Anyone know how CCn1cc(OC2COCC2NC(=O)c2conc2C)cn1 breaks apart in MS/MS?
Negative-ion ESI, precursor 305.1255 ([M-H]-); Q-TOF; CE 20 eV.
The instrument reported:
- 111.057 | 100
- 108.046 | 94
- 220.109 | 90
- 192.078 | 88
- 264.099 | 35
- 152.035 | 35
- 305.125 | 27
- 222.087 | 4
Collision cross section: 167.2
